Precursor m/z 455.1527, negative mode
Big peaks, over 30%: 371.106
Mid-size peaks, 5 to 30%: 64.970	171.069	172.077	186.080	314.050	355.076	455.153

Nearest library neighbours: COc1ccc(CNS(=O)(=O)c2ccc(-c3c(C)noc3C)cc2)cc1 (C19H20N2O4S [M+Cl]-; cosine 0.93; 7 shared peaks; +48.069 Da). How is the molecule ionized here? [M+Cl]-. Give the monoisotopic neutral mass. 420.1831. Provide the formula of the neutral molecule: C20H28N4O4S. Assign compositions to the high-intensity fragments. 172.077 C11H10NO-; 64.970 HO2S-. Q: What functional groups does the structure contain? amide, methoxy, sulfonamide, benzene ring, piperidine, imidazole. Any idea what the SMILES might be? COc1ccccc1CNC(=O)C1CCN(S(=O)(=O)c2cn(C(C)C)cn2)CC1. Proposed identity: N-[(2-METHOXYPHENYL)METHYL]-1-{[1-(PROPAN-2-YL)-1H-IMIDAZOL-4-YL]SULFONYL}PIPERIDINE-4-CARBOXAMIDE. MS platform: Orbitrap ID-X. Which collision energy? merged NCE 15/20/60.
